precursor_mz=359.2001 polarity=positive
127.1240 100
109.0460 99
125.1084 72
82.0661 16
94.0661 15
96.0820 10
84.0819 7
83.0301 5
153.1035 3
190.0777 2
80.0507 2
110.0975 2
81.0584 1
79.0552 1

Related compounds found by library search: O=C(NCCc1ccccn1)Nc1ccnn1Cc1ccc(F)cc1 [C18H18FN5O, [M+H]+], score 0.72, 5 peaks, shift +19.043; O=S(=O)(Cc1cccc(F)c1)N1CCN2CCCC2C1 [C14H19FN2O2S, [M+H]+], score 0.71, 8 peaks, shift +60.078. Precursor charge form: [M+H]+. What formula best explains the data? C18H23FN6O. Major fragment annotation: 153.1035 C8H13N2O+; 127.1240 C7H15N2+; 125.1084 C7H13N2+; 109.0460 C7H6F+; 96.0820 C6H10N+; 84.0819 C5H10N+; 82.0661 C5H8N+. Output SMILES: c1cc(F)cc(Cn2cnc(CNC(=O)N3CC4CN(C)CC4C3)n2)c1. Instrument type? Bruker timsTOF Pro 2. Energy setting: 60 eV. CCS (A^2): 182.6.
